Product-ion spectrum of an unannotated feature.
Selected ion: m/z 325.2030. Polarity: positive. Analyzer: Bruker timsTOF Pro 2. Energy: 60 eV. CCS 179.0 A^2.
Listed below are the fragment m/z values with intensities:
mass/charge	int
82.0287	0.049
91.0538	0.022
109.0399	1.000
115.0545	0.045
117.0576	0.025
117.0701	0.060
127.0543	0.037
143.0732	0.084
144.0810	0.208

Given [M+H]+, one obtains M = 325.2030 - 1.0073 = 324.1957 Da.
The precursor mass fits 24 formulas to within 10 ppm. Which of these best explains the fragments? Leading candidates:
C16H25FN4O2 -1.3 ppm, 96%
C19H24N4O +2.2 ppm, 99%
C17H29N2O2P -2.9 ppm, 96%
Tie-break: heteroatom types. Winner C19H24N4O (+2.2 ppm, RDBE 10); runner-up C16H25FN4O2 needs more element kinds.
The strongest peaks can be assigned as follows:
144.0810 C10H10N+, loss of C9H15N3O
143.0732 C10H9N+, loss of C9H16N3O
127.0543 C10H7+, loss of C9H18N4O
115.0545 C9H7+, loss of C10H18N4O
109.0399 C5H5N2O+, loss of C14H20N2
Portions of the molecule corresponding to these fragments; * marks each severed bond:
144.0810 *CCc1c[nH]c2ccccc12
143.0732 *CCc1c[nH]c2ccccc12
109.0399 *C(=O)c1cnn(*)c1C
Answer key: 1-(butan-2-yl)-N-[2-(1H-indol-3-yl)ethyl]-5-methyl-1H-pyrazole-4-carboxamide (C19H24N4O); SMILES CCC(C)n1ncc(C(=O)NCCc2c[nH]c3ccccc23)c1C
